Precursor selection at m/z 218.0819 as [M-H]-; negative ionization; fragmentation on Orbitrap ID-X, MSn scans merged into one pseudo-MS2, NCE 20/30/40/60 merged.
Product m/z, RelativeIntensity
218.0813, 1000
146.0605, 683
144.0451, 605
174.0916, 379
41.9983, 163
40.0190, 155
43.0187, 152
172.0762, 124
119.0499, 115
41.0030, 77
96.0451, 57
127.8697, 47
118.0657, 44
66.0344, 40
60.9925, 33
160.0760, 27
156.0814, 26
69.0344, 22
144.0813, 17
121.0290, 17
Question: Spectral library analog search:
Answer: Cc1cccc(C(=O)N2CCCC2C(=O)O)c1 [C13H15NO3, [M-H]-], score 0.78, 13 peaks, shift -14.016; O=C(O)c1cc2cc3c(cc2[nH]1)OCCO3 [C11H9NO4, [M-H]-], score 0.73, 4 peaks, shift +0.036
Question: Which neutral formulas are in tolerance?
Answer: C10H15F2NS (-0.7 ppm), C12H13NO3 (-1.7 ppm), C7H14ClN5O (+2.2 ppm), C6H14N5O2P (+3.0 ppm), C7H13F4NO2 (+4.3 ppm)
Question: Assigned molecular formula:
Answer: C12H13NO3
Question: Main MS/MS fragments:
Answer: 174.0916 C11H12NO-; 146.0605 C9H8NO-; 144.0451 C9H6NO-
Question: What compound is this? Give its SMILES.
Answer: C1(C(=O)O)CCCN1C(=O)c1ccccc1
